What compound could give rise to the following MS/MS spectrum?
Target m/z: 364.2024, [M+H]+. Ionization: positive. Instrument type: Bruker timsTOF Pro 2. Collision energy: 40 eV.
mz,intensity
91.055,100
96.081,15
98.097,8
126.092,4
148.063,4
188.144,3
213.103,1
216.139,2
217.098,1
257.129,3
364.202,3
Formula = C22H25N3O2
Smiles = C1CN(Cc2ccccc2)CCC1(C)C(=O)Nc1ccc2c(c1)CC(=O)N2
